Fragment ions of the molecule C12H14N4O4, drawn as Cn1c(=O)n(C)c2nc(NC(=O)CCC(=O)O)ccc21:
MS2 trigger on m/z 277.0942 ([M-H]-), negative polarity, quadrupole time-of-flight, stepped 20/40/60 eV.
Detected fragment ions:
picco 99.0081: 34
picco 147.0310: 11
picco 161.0467: 3
picco 162.0545: 100
picco 174.0185: 7
picco 177.0778: 66
picco 189.0414: 37
picco 233.1040: 7
